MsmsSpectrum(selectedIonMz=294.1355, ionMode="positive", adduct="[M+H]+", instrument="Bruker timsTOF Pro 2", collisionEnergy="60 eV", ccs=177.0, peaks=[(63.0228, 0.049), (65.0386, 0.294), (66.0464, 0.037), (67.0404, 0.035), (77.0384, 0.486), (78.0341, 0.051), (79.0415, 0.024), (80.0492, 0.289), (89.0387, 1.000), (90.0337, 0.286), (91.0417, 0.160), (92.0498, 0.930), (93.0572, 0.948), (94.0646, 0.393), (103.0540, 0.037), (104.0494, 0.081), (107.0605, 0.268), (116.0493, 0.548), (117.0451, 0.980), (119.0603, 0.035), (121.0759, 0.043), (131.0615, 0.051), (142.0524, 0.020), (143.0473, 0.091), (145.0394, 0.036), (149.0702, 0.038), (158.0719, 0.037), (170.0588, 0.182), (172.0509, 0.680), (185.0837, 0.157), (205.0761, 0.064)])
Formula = C16H15N5O
Smiles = n1(-c2ccccc2)ncc(C(=O)N(C)Cc2cccnc2)n1
